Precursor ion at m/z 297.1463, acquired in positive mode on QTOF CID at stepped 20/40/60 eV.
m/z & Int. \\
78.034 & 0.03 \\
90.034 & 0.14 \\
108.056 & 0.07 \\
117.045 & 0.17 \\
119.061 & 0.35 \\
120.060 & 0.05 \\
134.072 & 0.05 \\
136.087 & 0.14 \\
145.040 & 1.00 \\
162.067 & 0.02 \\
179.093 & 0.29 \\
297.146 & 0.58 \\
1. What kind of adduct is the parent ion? [M+H]+
2. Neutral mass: 296.1386
3. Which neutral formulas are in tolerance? C7H18ClFN10 (+0.6 ppm), C15H16N6O (+1.6 ppm), C7H17F5N6O (+2.1 ppm), C19H20O3 (-7.5 ppm), C9H21ClN6O3 (+9.0 ppm); 30 CHNOPSFCl formulas within 10 ppm
4. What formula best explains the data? C15H16N6O
5. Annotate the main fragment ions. 179.093 C8H11N4O+; 145.040 C8H5N2O+; 119.061 C7H7N2+
6. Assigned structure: n12ccccc1ncc2C(=O)N1CCCCC1c1nc[nH]n1
